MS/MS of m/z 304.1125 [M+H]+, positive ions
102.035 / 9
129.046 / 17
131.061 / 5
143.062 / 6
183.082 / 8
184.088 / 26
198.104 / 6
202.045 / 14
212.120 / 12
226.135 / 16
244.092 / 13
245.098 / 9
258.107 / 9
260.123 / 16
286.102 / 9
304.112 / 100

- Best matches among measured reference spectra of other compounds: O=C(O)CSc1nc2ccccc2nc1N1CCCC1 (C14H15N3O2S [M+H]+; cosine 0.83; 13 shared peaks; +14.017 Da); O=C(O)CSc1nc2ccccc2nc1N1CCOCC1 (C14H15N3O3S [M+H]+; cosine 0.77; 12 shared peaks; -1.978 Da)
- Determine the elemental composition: C15H17N3O2S
- Ring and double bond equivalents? 9
- In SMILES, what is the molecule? O=C(O)CSc1nc2ccccc2nc1N1CCCCC1
- Which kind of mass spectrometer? Bruker timsTOF Pro 2
- CE: stepped 20/40/60 eV
- Collision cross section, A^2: 167.9
